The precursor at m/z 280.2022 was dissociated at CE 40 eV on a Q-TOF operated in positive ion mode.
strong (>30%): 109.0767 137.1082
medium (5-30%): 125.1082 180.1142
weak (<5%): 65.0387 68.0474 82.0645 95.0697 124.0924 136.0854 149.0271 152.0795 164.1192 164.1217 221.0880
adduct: [M+H]+
formula: C15H25N3O2
groups: amide, alcohol, pyrazole
smiles: CCn1nc(C)c(CNC(=O)C(C)(O)C2CCC2)c1C
